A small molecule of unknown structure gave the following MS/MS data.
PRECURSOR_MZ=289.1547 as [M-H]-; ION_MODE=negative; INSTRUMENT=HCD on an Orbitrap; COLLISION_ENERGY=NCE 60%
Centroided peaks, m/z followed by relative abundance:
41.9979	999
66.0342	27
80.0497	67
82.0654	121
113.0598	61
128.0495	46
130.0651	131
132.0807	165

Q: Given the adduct [M-H]-, what is the neutral mass? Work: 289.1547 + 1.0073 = 290.1620 Da.
Accurate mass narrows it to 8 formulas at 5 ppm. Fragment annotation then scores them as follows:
C10H23N6O2P -0.1 ppm, 89%
C9H19FN8O2 +1.6 ppm, 89%
C16H22N2O3 -3.7 ppm, 100%
m/z 130.0651 is explained by C16H22N2O3 as C9H8N-; no subformula of C10H23N6O2P matches it.
The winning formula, C16H22N2O3, shows a -3.7 ppm deviation and RDBE 7.
Fragment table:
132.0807 C9H10N-, loss of C7H11NO3
130.0651 C9H8N-, loss of C7H13NO3
113.0598 C6H9O2-, loss of C10H12N2O
82.0654 C5H8N-, loss of C11H13NO3
41.9979 CNO-, loss of C15H21NO2; cyanate
Give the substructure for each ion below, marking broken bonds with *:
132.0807 *N1CCCc2ccccc21
130.0651 *N1CCCc2ccccc21
113.0598 *C(C(=O)O)C(C)CC
82.0654 *NC(*)C(C)CC
ID: CCC(C)C(NC(=O)N1CCCc2ccccc21)C(=O)O  FORMULA: C16H22N2O3
